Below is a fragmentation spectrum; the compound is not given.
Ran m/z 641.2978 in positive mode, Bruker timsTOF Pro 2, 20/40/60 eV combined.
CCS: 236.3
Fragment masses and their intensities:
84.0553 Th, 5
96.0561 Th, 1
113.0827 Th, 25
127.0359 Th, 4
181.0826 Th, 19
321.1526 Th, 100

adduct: [2M+H]+
formula: C16H18F2N4O
smiles: Cn1cnnc1CNC(=O)C1(c2ccc(F)cc2F)CCCC1
